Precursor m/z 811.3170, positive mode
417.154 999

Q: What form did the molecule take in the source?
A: [2M+Na]+
Q: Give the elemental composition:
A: C21H22N4O4
Q: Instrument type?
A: Bruker timsTOF Pro 2
Q: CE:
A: 60 eV
Q: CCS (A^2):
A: 271.9
